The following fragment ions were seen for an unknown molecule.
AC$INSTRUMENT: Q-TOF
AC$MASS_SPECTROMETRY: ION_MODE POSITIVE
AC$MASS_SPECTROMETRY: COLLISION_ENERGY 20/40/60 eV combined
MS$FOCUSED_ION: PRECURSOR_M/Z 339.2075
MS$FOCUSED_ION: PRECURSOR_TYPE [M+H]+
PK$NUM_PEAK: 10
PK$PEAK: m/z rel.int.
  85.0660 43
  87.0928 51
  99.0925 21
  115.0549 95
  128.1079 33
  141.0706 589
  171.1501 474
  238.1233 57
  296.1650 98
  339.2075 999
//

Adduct [M+H]+ -> M = 339.2075 - 1.0073 = 338.2002 Da
Mass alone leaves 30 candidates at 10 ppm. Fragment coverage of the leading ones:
C14H26N8S +0.3 ppm, 58%
C12H28FN6O2P +2.0 ppm, 56%
C21H26N2O2 +2.4 ppm, 100%
C14H23FN8O +6.9 ppm, 100%
C19H25F3N2 +9.6 ppm, 58%
Tied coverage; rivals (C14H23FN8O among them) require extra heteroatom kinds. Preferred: C21H26N2O2, +2.4 ppm, RDBE 10.
Interpretation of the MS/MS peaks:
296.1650 C19H22NO2+, loss of C2H5N
238.1233 C16H16NO+, loss of C5H11NO
171.1501 C9H19N2O+, loss of C12H8O
141.0706 C11H9+, loss of C10H18N2O2
128.1079 C7H14NO+, loss of C14H13NO
87.0928 C4H11N2+, loss of C17H16O2
85.0660 C5H9O+, loss of C16H18N2O
Parts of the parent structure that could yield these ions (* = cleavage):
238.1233 *CCN(CC*)C(=O)Cc1ccc2ccccc2c1
171.1501 *N1CCN(CC2CCCO2)CC1
141.0706 *Cc1ccc2ccccc2c1
87.0928 *N1CCN(*)CC1
Hence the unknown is O=C(Cc1ccc2ccccc2c1)N1CCN(CC2CCCO2)CC1, corresponding to C21H26N2O2.
